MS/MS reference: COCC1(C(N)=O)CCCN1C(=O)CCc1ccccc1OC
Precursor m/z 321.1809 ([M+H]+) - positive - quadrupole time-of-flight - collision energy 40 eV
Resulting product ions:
135.0812 ... 60; 121.0655 ... 234; 114.0919 ... 999; 91.0550 ... 105; 85.0647 ... 30; 82.0654 ... 136
Ion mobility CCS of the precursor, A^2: 170.0
